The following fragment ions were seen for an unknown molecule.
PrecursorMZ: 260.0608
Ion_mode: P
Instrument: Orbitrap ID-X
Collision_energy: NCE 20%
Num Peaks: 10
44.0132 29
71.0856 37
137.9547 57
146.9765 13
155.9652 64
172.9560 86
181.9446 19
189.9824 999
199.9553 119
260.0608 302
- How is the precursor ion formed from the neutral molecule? [M+H]+
- Identify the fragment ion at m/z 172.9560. C7H3Cl2O+
- Based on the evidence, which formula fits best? C12H15Cl2NO
- Give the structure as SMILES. CCCC(C)NC(=O)c1ccc(Cl)c(Cl)c1
